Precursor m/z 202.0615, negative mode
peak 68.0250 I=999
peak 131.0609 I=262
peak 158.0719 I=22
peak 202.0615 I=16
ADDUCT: [M-H]-
FORMULA: C10H9N3O2
PRECURSOR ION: C10H8N3O2-
SMILES: O=C(O)c1ccccc1Cn1cncn1
INSTRUMENT: Orbitrap ID-X
COLLISION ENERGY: NCE 20%
